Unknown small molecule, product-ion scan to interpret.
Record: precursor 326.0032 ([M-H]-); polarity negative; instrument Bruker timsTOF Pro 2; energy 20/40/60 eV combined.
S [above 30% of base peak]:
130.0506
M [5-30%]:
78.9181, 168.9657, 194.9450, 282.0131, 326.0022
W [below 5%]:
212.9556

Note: [M-H]- assumed; M = 326.0032 + 1.0073 = 327.0105 Da.
Elemental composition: C13H14BrNO4, -0.4 ppm, RDBE 7.
Top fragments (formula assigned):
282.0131 C12H13BrNO2-, loss of carbon dioxide (CO2)
194.9450 C8H4BrO-, loss of C5H9NO3
168.9657 C7H6Br-, loss of C6H7NO4
130.0506 C5H8NO3-, loss of C8H5BrO
78.9181 Br-, loss of C13H13NO4; bromide
Assign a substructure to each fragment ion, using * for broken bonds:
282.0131 *C1COCCN1C(=O)Cc1ccccc1Br
194.9450 *C(=O)Cc1ccccc1Br
168.9657 *Cc1ccccc1Br
130.0506 *N1CCOCC1C(=O)O
This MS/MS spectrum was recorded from C(=O)(O)C1COCCN1C(=O)Cc1ccccc1Br, which has the formula C13H14BrNO4.
